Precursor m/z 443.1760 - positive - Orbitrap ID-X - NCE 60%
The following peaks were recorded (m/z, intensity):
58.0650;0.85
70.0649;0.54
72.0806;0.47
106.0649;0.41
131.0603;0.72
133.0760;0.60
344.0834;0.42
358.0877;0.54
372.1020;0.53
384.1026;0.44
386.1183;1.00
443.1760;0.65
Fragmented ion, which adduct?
[M+H]+
Formula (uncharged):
C25H23ClN6
Ion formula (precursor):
C25H24ClN6+
Name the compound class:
Phenylbenzimidazoles
Give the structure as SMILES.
CN1CCN(c2ccc3nc(-c4ccc5nc(-c6ccc(Cl)cc6)[nH]c5c4)[nH]c3c2)CC1
